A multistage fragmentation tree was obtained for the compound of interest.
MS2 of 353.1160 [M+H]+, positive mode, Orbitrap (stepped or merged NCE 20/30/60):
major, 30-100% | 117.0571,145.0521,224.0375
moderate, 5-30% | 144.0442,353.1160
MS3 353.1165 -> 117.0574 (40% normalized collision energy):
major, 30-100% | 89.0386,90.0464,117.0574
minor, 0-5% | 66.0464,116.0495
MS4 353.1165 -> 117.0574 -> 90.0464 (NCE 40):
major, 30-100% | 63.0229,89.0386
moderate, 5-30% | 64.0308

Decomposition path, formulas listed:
C16H21N2O5S+ -(C8H14NO5S)-> C8H7N+ -(CHN)-> C7H6+
Q: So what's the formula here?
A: C16H20N2O5S
Q: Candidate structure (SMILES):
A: OC(=O)C1CCCN(C(=O)c2ccc3c(c2)CCN3S(C)(=O)=O)C1
